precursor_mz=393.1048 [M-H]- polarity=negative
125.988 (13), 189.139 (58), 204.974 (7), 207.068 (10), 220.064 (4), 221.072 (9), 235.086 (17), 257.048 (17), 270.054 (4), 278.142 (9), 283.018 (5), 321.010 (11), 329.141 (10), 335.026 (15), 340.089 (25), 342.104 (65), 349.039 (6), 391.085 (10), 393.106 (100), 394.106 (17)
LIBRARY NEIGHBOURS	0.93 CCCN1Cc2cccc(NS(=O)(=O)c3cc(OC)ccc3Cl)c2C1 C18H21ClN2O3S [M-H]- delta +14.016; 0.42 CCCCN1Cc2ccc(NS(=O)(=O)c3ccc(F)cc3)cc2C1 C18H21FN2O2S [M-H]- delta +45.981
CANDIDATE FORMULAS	C19H23ClN2O3S (+0.7 ppm), C17H22N4O3S2 (-3.2 ppm), C12H26Cl2FN4O3P (+4.4 ppm), C11H19ClF4N6O3 (-5.7 ppm); 184 CHNOPSFCl formulas within 10 ppm
FORMULA	C19H23ClN2O3S
PRECURSOR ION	C19H22ClN2O3S-
NAME	N-(2-butyl-2,3-dihydro-1H-isoindol-4-yl)-2-chloro-5-methoxybenzene-1-sulfonamide
SMILES	CCCCN1Cc2cccc(NS(=O)(=O)c3cc(OC)ccc3Cl)c2C1
INSTRUMENT	Bruker timsTOF Pro 2
COLLISION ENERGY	40 eV
CCS	193.2
